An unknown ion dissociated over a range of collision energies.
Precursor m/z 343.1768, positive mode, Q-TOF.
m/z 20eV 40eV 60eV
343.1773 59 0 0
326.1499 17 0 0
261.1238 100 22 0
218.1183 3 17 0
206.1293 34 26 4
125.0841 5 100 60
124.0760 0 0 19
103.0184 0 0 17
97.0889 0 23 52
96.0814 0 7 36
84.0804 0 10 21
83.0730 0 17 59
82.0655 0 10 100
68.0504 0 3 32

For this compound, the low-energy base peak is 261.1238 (C14H17N2O3+) and the high-energy base peak is 82.0655 (C5H8N+).
Adduct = [M+H]+
Fragments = 326.1499 C18H20N3O3+, 261.1238 C14H17N2O3+, 218.1183 C13H16NO2+, 206.1293 C11H16N3O+, 124.0760 C7H10NO+, 103.0184 C7H3O+, 97.0889 C6H11N+, 96.0814 C6H10N+
Formula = C18H22N4O3
Smiles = Cc1cnn(CC2CCCN2C(=O)COc2ccc(C(N)=O)cc2)c1
Name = 4-(2-{2-[(4-methyl-1H-pyrazol-1-yl)methyl]pyrrolidin-1-yl}-2-oxoethoxy)benzamide
